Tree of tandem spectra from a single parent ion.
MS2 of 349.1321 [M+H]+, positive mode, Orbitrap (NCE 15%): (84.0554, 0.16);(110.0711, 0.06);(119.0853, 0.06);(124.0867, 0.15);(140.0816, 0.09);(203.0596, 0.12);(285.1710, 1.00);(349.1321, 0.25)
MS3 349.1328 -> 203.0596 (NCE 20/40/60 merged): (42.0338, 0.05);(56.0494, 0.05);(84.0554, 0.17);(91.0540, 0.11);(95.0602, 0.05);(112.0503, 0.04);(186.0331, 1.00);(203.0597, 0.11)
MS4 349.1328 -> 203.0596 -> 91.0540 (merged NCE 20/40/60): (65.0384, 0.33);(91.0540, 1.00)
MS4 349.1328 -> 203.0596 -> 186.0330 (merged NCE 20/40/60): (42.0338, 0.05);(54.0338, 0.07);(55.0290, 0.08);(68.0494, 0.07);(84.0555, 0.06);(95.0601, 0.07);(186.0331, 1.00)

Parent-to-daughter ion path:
C16H21N4O3S+ -(C10H10O)-> C6H11N4O2S+ -(H3N)-> C6H8N3O2S+
Neutral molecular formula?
C16H20N4O3S
Deduced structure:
c1ccccc1C(CC)C(=O)N1CC(S(=O)(=O)c2nncn2C)C1
